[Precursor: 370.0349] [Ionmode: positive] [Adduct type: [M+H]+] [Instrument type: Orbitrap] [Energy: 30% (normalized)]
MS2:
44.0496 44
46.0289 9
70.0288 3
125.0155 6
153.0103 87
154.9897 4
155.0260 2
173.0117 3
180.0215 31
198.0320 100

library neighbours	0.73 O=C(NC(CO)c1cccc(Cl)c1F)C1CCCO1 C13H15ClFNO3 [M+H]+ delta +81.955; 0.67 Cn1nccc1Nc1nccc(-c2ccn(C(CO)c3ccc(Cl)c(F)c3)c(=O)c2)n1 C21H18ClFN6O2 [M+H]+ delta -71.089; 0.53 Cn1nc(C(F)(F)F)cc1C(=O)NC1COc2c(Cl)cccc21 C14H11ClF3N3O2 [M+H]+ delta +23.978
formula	C15H13Cl2N3O4
fragments	198.0320 C9H9ClNO2+, 180.0215 C9H7ClNO+, 153.0103 C8H6ClO+, 46.0289 CH4NO+, 44.0496 C2H6N+
smiles	NCCOc1ccc(Cl)cc1C(=O)Nc1ccc([N+](=O)[O-])cc1Cl
name	2-(2-aminoethoxy)-5-chloro-N-(2-chloro-4-nitrophenyl)benzamide
